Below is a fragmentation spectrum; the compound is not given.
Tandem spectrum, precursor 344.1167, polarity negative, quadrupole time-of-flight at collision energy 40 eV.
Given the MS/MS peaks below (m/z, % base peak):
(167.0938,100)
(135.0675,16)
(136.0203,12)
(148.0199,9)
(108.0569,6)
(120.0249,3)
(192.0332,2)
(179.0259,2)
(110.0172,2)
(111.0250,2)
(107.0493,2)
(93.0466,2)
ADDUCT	[M-H]-
FORMULA	C16H16FN5O3
GROUPS	amide, methoxy, benzene ring, pyrrolidine, aryl fluoride
SMILES	COC1CN(C(=O)Cc2noc3ccc(F)cc23)CC1c1c[nH]nn1
